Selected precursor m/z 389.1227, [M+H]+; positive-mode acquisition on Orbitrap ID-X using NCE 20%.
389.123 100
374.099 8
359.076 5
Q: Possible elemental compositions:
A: C20H20O8 (-1.0 ppm), C10H21ClF4N4O5 (+4.5 ppm), C16H22ClFN4O2S (+4.7 ppm); 81 CHNOPSFCl formulas within 5 ppm
Q: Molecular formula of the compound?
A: C20H20O8
Q: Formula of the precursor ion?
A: C20H21O8+
Q: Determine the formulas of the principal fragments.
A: 374.099 C19H18O8+, 359.076 C18H15O8+
Q: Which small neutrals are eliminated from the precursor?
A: CH3 (a methyl radical) to 374.099
Q: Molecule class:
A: Phenylpropanoids and polyketides > Flavonoids
Q: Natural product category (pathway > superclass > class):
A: Shikimates and Phenylpropanoids; Flavonoids; Flavones
Q: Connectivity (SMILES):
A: c1(=O)cc(-c2ccc(OC)c(O)c2)oc2c(OC)c(OC)c(OC)c(OC)c12
Q: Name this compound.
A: 3'-Demethylnobiletin
